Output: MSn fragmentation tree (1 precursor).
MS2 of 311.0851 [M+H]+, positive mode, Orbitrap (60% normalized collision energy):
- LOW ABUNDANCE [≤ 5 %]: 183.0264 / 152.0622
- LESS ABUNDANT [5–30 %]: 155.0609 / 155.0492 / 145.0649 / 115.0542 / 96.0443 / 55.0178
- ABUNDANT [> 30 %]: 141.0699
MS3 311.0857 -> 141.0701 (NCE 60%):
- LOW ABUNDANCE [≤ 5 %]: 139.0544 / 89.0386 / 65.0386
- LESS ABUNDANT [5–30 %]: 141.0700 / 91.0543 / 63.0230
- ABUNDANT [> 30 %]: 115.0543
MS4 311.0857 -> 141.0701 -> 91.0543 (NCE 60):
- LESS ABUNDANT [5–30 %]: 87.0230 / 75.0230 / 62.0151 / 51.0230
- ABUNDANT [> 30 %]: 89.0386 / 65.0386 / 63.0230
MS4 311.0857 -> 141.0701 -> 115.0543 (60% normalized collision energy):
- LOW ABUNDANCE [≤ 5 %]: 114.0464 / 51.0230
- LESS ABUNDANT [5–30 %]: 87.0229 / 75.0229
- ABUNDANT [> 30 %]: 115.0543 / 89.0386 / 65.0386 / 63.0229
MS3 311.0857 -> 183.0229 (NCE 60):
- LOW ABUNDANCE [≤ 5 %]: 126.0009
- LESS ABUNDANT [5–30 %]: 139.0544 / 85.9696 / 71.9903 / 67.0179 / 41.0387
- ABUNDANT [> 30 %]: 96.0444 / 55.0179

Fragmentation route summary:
C17H15N2O2S+ -(C6H6N2O2S)-> C11H9+ -(C4H2)-> C7H7+
C17H15N2O2S+ -(C6H6N2O2S)-> C11H9+ -(C2H2)-> C9H7+
{"formula": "C17H14N2O2S", "class": "Benzenoids > Naphthalenes", "smiles": "Cc1cc(=O)nc(SCC(=O)c2cccc3ccccc23)[nH]1"}
